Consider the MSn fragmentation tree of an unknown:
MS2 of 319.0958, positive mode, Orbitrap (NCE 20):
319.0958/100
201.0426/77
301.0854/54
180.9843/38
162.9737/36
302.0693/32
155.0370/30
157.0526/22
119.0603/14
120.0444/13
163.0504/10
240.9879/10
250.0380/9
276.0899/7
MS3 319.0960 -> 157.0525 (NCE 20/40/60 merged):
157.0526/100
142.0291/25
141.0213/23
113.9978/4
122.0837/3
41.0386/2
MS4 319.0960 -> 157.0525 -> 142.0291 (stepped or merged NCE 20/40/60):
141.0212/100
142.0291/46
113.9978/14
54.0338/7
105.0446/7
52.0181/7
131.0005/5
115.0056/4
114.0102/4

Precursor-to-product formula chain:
C15H16ClN4O2+ -(C8H6N2O2)-> C7H10ClN2+ -(CH3)-> C6H7ClN2+
Precursor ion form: [M+H]+
Provide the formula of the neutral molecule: C15H15ClN4O2
Assigned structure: c1cc(NC(=O)c2nc(C(C)C)ncc2Cl)ccc1C(N)=O
